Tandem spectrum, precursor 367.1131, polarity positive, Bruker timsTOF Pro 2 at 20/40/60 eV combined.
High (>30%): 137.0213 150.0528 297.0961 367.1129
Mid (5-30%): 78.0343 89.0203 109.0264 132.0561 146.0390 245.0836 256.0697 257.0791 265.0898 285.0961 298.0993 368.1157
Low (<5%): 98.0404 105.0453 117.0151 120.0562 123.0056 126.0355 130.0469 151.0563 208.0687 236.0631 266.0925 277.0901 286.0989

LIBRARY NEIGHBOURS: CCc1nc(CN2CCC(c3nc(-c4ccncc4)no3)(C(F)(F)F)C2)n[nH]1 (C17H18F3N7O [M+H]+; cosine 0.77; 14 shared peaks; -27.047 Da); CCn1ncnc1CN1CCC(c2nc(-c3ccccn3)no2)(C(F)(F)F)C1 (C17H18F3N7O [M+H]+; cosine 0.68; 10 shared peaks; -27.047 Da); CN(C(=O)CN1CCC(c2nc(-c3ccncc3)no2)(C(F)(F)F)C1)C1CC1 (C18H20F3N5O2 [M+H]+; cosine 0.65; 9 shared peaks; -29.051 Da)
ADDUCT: [M+H]+
FORMULA: C15H13F3N6O2
RDBE: 11
SMILES: FC(F)(F)C1(c2nc(-c3ccccn3)no2)CCN(Cc2cnon2)C1
